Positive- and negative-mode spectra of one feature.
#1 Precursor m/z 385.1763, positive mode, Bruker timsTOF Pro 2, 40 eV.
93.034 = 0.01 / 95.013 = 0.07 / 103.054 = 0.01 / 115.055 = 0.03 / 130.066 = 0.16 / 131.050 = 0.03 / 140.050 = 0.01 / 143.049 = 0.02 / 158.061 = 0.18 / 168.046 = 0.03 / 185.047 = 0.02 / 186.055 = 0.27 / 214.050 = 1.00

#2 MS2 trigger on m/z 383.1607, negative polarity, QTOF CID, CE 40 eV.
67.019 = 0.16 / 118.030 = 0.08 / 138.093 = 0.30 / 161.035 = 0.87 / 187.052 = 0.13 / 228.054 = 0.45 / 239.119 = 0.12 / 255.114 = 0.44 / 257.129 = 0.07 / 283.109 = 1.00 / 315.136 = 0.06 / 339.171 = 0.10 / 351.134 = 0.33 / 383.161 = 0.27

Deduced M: 384.1690 from 385.1763 as [M+H]+; 384.1680 from 383.1607 as [M-H]-.
Q: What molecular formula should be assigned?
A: C21H24N2O5
Q: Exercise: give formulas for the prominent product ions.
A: from the [M+H]+ precursor, 214.050 C12H8NO3+; 186.055 C11H8NO2+; 158.061 C10H8NO+; 130.066 C9H8N+; 95.013 C5H3O2+
Q: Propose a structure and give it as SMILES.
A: COC(=O)C1CCN(C(=O)c2cccc(NC(=O)c3ccco3)c2)C1C(C)C
